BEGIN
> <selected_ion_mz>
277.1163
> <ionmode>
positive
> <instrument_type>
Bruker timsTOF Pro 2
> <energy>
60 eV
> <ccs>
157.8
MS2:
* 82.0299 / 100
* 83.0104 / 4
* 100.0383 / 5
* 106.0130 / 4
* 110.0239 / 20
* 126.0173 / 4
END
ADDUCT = [M+H]+
NEUTRAL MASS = 276.1086
FORMULA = C12H15F3N2O2
FRAGMENTS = 126.0173 C3H3F3NO+; 110.0239 C5H4NO2+; 83.0104 C2H2F3+
SMILES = CC(C1CC1)N(CC(F)(F)F)C(=O)Cc1ccon1
